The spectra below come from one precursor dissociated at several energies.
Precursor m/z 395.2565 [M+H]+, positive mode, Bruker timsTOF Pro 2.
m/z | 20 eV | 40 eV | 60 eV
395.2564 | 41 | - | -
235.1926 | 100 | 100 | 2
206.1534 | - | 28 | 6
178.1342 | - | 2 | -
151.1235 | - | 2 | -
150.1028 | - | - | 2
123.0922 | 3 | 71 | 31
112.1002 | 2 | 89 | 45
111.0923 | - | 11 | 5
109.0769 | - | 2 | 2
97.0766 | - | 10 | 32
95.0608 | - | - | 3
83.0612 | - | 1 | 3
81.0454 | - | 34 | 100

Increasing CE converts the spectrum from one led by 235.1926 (C13H23N4+) to one led by 81.0454 (C4H5N2+).
Exercise: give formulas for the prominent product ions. 235.1926 C13H23N4+; 123.0922 C7H11N2+; 112.1002 C6H12N2+; 111.0923 C6H11N2+; 97.0766 C5H9N2+; 81.0454 C4H5N2+. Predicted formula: C22H30N6O. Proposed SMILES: Cc1ccc(-c2noc(C(C)N3CCN(Cc4ccn(C(C)C)n4)CC3)n2)cc1.
